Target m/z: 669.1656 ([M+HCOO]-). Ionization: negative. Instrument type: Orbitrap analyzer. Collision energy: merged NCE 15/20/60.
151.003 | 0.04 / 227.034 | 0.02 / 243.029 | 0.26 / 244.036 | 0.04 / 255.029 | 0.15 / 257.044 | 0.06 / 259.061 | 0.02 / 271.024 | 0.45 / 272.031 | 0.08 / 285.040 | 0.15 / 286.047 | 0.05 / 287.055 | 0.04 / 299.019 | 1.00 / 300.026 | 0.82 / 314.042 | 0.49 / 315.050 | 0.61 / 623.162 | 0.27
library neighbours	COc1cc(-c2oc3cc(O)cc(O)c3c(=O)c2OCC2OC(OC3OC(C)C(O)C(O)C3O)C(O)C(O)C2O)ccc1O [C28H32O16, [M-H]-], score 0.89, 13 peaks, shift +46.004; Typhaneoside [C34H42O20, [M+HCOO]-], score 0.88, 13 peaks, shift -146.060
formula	C28H32O16
precursor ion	C29H33O18-
fragments	623.162 C28H31O16-, 315.050 C16H11O7-, 314.042 C16H10O7-, 300.026 C15H8O7-, 299.019 C15H7O7-, 285.040 C15H9O6-, 271.024 C14H7O6-, 255.029 C14H7O5-
class	Phenylpropanoids and polyketides > Flavonoids > Flavonoid glycosides
np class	Shikimates and Phenylpropanoids; Flavonoids; Flavonols
smiles	COc1cc(-c2oc3cc(O)cc(O)c3c(=O)c2OC2OC(COC3OC(C)C(O)C(O)C3O)C(O)C(O)C2O)ccc1O
reported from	Calendula officinalis, Ginkgo biloba, Artemisia capillaris, among others
